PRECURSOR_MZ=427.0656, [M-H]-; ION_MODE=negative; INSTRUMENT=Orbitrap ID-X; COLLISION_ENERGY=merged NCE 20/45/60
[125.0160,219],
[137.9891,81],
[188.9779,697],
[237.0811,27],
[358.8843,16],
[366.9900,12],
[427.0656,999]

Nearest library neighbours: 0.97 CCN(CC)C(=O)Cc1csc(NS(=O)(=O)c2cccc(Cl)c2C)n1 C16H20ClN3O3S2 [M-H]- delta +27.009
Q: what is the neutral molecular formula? C17H21ClN4O3S2
Any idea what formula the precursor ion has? C17H20ClN4O3S2-
Any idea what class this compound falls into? Benzenesulfonamides
SMILES: Cc1c(Cl)cccc1S(=O)(=O)Nc1nc(CC(=O)N2CCN(C)CC2)cs1
